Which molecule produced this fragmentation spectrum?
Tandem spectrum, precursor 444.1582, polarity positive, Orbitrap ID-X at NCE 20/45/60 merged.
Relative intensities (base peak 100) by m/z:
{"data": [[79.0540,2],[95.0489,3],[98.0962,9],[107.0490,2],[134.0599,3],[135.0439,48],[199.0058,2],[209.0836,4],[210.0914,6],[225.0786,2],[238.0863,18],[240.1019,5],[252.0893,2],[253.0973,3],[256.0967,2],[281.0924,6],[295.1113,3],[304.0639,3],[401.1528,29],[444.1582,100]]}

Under [M+H]+, neutral M equals 444.1582 - 1.0073 = 443.1509 Da.
Mass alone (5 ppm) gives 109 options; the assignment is C22H25N3O5S, error -1.3 ppm, RDBE 12.
Explaining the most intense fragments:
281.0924 C16H13N2O3+, loss of C6H13NO2S
98.0962 C6H12N+, loss of C16H14N2O5S
95.0489 C6H7O+, loss of C16H19N3O4S
The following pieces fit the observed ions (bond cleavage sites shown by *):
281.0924 *c1cc(-c2nnc(-c3ccccc3OC)o2)ccc1OC
98.0962 *N1CCCCCC1
95.0489 *Oc1ccccc1*
Record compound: 1-{2-METHOXY-5-[5-(2-METHOXYPHENYL)-1,3,4-OXADIAZOL-2-YL]BENZENESULFONYL}AZEPANE [C22H25N3O5S] COc1ccccc1-c1nnc(-c2ccc(OC)c(S(=O)(=O)N3CCCCCC3)c2)o1
